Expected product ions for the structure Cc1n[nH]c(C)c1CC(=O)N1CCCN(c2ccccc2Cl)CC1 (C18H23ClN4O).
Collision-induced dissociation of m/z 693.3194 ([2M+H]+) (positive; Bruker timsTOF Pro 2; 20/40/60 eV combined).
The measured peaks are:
109.077|10;194.129|8;211.100|16;347.164|100
